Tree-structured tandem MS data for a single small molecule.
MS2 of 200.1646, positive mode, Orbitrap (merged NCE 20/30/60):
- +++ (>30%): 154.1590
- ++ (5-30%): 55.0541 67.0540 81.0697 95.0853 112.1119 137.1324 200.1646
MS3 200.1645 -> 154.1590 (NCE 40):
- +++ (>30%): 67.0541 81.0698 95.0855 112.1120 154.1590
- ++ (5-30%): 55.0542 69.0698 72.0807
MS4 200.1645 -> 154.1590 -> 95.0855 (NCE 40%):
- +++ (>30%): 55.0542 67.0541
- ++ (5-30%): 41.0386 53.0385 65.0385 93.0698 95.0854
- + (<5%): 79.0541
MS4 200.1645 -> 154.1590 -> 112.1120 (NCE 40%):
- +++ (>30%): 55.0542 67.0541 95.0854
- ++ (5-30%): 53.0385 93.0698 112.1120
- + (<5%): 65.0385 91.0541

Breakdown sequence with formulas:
C11H22NO2+ -(CH2O2)-> C10H20N+ -(C3H9N)-> C7H11+
C11H22NO2+ -(CH2O2)-> C10H20N+ -(C3H6)-> C7H14N+
- Ion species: [M+H]+
- Best-fit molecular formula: C11H21NO2
- What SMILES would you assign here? NC1(C(=O)O)CC(C)CCC1C(C)C
